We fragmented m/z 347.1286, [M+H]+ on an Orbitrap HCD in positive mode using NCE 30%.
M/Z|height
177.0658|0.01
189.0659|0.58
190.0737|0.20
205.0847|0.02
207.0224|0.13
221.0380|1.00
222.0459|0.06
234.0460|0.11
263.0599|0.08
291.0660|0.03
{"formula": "C15H18N6O2S", "precursor_ion": "C15H19N6O2S+", "smiles": "COC(=O)c1cccn2cc(CSc3nnnn3C(C)(C)C)nc12"}
